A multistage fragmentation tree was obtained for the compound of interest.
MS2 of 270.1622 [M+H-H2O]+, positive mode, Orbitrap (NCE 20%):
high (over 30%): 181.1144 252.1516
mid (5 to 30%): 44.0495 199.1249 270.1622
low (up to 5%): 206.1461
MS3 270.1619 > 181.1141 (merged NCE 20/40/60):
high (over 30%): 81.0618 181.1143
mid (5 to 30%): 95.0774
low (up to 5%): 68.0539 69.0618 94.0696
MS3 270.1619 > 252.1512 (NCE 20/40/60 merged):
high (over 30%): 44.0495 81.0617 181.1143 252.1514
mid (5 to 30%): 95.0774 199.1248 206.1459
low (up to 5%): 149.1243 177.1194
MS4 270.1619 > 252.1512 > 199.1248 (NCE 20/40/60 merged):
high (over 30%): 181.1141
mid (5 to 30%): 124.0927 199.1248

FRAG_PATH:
C11H21BN3O4+ -(C3H7NO2)-> C8H14BN2O2+
C11H21BN3O4+ -(H2O)-> C11H19BN3O3+ -(C3H3N)-> C8H16BN2O3+
Formula	C11H22BN3O5
Smiles	CC(N)C(=O)N1CC(CCCB(O)O)C(N)(C(=O)O)C1
Name	Numidargistat
